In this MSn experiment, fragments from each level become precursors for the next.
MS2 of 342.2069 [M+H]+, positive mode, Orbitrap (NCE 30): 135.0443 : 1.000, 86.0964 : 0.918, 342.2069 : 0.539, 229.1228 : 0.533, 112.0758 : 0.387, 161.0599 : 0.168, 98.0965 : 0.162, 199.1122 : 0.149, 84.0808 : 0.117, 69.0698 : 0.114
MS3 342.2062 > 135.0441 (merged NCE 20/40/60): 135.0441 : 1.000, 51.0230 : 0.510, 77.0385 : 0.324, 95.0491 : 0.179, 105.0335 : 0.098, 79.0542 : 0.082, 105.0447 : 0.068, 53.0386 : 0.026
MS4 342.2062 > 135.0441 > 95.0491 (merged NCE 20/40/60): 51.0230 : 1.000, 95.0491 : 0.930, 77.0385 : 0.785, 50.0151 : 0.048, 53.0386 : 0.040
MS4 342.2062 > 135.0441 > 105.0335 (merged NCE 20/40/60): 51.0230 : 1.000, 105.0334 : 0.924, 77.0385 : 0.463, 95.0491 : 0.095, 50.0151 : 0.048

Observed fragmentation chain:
C21H28NO3+ -(C13H21NO)-> C8H7O2+ -(C2O)-> C6H7O+
C21H28NO3+ -(C13H21NO)-> C8H7O2+ -(CH2O)-> C7H5O+
Formula: C21H27NO3
Smiles: O=C(C=CCCCCC=Cc1ccc2c(c1)OCO2)N1CCCCC1
Name: Pipernonaline
